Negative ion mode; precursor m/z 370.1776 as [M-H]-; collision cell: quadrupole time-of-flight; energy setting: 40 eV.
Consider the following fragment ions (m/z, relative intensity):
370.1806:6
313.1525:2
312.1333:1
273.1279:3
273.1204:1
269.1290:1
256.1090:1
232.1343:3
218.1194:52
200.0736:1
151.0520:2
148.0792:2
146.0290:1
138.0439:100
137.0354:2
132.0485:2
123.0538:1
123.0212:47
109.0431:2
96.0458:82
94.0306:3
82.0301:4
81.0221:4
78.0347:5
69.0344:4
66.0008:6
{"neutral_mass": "371.1845", "precursor_ion": "C20H24N3O4-", "fragments": "218.1194 C13H16NO2-, 138.0439 C6H6N2O2-, 96.0458 C5H6NO-", "formula": "C20H25N3O4", "groups": "amide, benzene ring, morpholine", "smiles": "Cc1noc(C)c1C(=O)NCc1ccc(C(=O)N2CC(C)OC(C)C2)cc1"}
